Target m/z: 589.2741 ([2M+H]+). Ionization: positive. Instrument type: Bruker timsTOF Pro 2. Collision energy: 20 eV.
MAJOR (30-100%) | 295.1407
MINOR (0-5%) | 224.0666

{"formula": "C13H18N4O4", "fragments": "295.1407 C13H19N4O4+; 224.0666 C9H10N3O4+", "smiles": "c1cc(NC(=O)C2CC(=O)N(C(C)C)C2)nn1CC(=O)O"}
